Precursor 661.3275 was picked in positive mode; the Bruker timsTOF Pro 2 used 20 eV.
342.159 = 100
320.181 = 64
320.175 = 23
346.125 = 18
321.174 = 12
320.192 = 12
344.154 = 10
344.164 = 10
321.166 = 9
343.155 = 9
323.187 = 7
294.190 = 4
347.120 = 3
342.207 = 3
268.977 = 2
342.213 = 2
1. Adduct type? [2M+Na]+
2. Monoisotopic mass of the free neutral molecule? 319.1696
3. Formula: C17H22FN3O2
4. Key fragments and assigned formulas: 342.159 C17H22FN3NaO2+
